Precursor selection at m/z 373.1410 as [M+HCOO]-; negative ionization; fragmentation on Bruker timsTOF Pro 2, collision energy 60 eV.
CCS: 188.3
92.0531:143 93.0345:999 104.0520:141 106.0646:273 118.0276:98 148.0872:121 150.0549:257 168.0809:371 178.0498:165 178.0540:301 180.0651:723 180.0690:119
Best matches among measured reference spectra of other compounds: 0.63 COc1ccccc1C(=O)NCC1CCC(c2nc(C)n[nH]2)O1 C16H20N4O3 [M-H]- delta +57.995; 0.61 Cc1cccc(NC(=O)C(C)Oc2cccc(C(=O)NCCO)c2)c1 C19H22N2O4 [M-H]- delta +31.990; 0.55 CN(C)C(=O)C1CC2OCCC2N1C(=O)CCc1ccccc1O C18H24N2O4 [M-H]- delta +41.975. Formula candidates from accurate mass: C12H26Cl2N4O2 (-1.5 ppm), C18H20N2O4 (+1.5 ppm), C8H19ClF2N10 (-6.9 ppm), C12H25ClN2O6 (+8.2 ppm); 49 CHNOPSFCl formulas within 10 ppm. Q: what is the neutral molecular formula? C18H20N2O4. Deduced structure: CC(Oc1cccc(C(=O)NCCO)c1)C(=O)Nc1ccccc1.
